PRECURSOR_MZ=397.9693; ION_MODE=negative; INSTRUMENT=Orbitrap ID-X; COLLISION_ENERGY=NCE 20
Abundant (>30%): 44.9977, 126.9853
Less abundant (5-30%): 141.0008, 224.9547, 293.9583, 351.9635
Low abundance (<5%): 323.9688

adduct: [M+HCOO]-
neutral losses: CH2O2 (formic acid from the adduct) to 351.9635
formula: C14H12BrNO3S
smiles: O=C(COC(=O)c1ccsc1)NCc1ccc(Br)cc1
